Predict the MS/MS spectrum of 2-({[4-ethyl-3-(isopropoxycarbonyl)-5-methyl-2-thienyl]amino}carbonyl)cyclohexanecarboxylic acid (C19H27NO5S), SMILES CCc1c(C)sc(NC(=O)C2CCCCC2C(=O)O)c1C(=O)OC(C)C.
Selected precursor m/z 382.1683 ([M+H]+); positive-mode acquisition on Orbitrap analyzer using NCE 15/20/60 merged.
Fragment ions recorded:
big peaks, 30-100%: [168.0478 [C8H10NOS+] 81.0698 [C6H9+] 304.1002 [C16H18NO3S+] 322.1106 [C16H20NO4S+] 228.1053 [C11H18NO2S+]]
mid-size peaks, 5-30%: [155.0701 [C8H11O3+] 194.0272 [C9H8NO2S+] 109.0647 [C7H9O+]]
small peaks, 0-5%: [276.1058 [C15H18NO2S+] 140.0528 [C7H10NS+] 382.1685 [C19H28NO5S+] 150.0372 [C8H8NS+] 364.1570 [C19H26NO4S+] 186.0584 [C8H12NO2S+] 79.0541 [C6H7+] 142.0685 [C7H12NS+] 123.0262 [C7H7S+] 107.0729 [C7H9N+] 222.0587 [C11H12NO2S+]]
